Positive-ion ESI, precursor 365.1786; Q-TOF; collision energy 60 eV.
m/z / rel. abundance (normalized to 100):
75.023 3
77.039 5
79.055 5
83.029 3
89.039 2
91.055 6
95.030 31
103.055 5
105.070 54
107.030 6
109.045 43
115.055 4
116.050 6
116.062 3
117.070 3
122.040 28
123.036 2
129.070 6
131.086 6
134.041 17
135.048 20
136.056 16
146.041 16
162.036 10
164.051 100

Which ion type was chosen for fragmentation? [M+H]+. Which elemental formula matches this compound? C21H21FN4O. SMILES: Cc1ccccc1C1CCN(C(=O)c2cn(-c3ccc(F)cc3)nn2)CC1.
